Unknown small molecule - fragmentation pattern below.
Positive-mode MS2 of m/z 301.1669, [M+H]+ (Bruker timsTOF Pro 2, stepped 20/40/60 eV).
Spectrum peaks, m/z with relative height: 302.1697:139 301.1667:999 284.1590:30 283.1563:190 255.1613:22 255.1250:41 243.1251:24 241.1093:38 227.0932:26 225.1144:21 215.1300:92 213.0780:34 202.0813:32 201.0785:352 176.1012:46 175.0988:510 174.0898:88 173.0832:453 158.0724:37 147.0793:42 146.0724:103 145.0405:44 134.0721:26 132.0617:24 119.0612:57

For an [M+H]+ ion, the uncharged species has mass 301.1669 - 1.0073 = 300.1596 Da.
Filtering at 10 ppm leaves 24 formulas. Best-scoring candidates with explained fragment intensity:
C14H25N2O3P -2.2 ppm, 84%
C16H20N4O2 +3.3 ppm, 89%
C8H24N6O4S +5.5 ppm, 81%
Assigned: C16H20N4O2; ppm error +3.3; rings + double bonds 9.
Working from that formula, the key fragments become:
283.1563 C16H19N4O+, loss of water (H2O)
255.1250 C14H15N4O+, loss of C2H6O
241.1093 C13H13N4O+, loss of C3H8O
215.1300 C12H15N4+, loss of C4H6O2
201.0785 C10H9N4O+, loss of C6H12O
175.0988 C9H11N4+, loss of C7H10O2
173.0832 C9H9N4+, loss of C7H12O2
158.0724 C9H8N3+, loss of C7H13NO2
146.0724 C8H8N3+, loss of C8H13NO2
Bond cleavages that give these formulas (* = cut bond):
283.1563 *CCC(C(=O)Nc1ccc(-c2ncn(C)n2)cc1)C(*)CC
255.1250 *C(CC)C(*)C(=O)Nc1ccc(-c2ncn(C)n2)cc1
241.1093 *CCC(*)C(=O)Nc1ccc(-c2ncn(C)n2)cc1
201.0785 *C(=O)Nc1ccc(-c2ncn(C)n2)cc1
Answer: C16H20N4O2, CCC1OCCC1C(=O)Nc1ccc(-c2ncn(C)n2)cc1
